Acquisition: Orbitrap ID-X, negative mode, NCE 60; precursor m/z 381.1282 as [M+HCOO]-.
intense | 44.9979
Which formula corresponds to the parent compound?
C20H20N2OS
Any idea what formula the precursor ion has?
C21H21N2O3S-
Molecular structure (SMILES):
CCC(C(=O)NCc1ccnc(-c2cccs2)c1)c1ccccc1
